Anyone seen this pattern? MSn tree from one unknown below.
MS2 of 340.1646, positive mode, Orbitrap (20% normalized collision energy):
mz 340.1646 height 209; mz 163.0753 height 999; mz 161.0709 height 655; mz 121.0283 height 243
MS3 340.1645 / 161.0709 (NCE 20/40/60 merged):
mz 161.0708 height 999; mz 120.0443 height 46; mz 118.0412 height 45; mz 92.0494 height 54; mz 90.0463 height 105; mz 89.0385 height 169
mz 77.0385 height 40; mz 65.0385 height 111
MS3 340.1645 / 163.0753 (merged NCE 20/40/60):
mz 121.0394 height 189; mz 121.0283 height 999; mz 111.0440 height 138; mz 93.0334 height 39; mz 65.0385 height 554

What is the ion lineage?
C19H22N3O3+, minus C10H13NO2 gives C9H9N2O+
C19H22N3O3+, minus C9H11N3O gives C10H11O2+
Q: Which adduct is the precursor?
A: [M+H]+
Q: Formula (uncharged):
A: C19H21N3O3
Q: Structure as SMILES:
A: CC(C)Oc1ccc(C(=O)NCc2cc(-c3ccco3)n(C)n2)cc1
